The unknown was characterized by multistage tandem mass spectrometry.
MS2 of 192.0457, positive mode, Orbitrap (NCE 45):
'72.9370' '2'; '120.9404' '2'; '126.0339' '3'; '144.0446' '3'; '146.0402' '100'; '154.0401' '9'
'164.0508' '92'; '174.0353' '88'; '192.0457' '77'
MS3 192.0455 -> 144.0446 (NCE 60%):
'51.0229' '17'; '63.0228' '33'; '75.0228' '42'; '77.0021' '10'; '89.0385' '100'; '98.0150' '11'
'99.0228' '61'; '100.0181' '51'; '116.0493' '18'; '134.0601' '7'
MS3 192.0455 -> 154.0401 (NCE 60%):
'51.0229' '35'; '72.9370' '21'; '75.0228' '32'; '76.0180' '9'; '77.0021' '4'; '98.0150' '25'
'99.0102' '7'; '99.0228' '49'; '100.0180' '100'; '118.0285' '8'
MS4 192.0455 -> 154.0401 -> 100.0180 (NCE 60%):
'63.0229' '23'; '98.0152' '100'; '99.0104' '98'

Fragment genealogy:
C10H7FNO2+ -(CHFO)-> C9H6NO+
1. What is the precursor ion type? [M+H]+
2. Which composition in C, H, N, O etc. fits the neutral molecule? C10H6FNO2
3. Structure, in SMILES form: O=C(O)c1cc(F)cc2cccnc12
